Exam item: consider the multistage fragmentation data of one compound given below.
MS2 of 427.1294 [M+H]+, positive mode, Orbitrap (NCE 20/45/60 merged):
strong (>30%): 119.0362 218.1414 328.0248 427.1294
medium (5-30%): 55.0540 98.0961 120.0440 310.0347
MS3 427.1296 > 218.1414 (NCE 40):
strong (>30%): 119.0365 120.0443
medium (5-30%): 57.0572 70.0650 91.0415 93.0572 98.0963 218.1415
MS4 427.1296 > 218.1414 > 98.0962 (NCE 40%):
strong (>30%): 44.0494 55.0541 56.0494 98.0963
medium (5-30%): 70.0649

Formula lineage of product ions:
C20H22F3N2O3S+ -(C7H4F3O2S)-> C13H18N2O+ -(C7H6NO)-> C6H12N+
formula: C20H21F3N2O3S
smiles: O=C(c1ccc(NS(=O)(=O)c2cccc(C(F)(F)F)c2)cc1)N1CCCCCC1
